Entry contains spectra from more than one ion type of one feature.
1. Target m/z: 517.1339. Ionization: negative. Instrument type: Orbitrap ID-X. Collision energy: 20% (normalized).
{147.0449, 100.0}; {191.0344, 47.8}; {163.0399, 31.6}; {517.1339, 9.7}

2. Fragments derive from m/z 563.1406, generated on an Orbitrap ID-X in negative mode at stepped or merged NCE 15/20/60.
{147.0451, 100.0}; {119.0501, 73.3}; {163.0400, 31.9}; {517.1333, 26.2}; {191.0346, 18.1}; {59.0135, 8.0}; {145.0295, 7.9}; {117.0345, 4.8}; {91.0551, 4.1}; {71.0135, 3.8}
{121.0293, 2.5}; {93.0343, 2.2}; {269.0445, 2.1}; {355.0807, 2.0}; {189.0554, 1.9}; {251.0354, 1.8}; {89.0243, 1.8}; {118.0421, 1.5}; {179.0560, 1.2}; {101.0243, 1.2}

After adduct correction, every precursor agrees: 518.1412 from 517.1339 as [M-H]-; 518.1424 from 563.1406 as [M+HCOO]-.
FORMULA	C25H26O12
FRAGMENTS	from the [M+HCOO]- precursor, 517.1333 C25H25O12-, 191.0346 C10H7O4-, 163.0400 C9H7O3-, 147.0451 C9H7O2-, 119.0501 C8H7O-
CLASS	Phenylpropanoids and polyketides > Cinnamic acids and derivatives
SMILES	O=C(C=Cc1ccc(O)cc1)OCC1=CC2OC(=O)C3=COC(OC4OC(CO)C(O)C(O)C4O)C1C32
NAME	10-O-Coumaroyl-10-O-deacetylasperuloside
REPORTED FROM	Daphniphyllum himalense, Daphniphyllum himalaense, Daphniphyllum angustifolium
